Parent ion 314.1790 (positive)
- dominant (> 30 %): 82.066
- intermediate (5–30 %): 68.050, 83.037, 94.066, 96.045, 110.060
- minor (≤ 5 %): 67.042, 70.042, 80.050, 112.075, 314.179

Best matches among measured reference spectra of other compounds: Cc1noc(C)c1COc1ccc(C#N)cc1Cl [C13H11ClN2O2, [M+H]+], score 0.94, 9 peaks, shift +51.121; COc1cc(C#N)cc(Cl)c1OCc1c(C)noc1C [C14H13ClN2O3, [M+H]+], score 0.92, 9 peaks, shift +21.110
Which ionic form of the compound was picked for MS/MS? [M+H]+
What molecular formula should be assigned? C16H27NO3S
Resolved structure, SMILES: Cc1noc(C)c1CS(=O)(=O)CCC1CC(C)CC(C)C1
Which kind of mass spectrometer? Bruker timsTOF Pro 2
Collision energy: 40 eV
Collision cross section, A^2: 186.2
